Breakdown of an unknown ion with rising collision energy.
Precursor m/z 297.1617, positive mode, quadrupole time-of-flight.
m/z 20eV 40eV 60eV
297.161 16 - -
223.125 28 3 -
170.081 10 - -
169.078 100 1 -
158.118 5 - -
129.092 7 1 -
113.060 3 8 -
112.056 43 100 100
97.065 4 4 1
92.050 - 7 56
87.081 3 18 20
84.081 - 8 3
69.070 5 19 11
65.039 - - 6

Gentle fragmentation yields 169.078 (C8H10FN2O+) as the main ion, while stronger fragmentation makes 112.056 (C6H7FN+) the main ion.
{"adduct": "[M+H]+", "formula": "C15H21FN2O3", "smiles": "N(C(=O)CNC(C)(CC)CC(=O)OC)c1ccccc1F"}
